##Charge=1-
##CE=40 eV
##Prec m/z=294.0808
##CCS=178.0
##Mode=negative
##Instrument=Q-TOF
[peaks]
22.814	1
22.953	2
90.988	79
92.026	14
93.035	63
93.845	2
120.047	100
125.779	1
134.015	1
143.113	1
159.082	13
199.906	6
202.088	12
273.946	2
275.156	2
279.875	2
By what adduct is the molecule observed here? [M-H]-
What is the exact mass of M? 295.0878
Write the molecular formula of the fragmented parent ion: C14H16NO4S-
For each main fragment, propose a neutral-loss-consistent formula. 202.088 C12H12NO2-; 159.082 C11H11O-; 120.047 C7H6NO-; 93.035 C6H5O-; 92.026 C6H4O-; 90.988 C2H3O2S-
What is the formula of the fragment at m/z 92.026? C6H4O-
Mass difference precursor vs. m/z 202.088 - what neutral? C2H4O2S
Based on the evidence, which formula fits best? C14H17NO4S
Equivalents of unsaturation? 7
Functional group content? amide, benzene ring
Annotation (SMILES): O=C(NC1CCOc2ccccc21)C1CCS(=O)(=O)C1
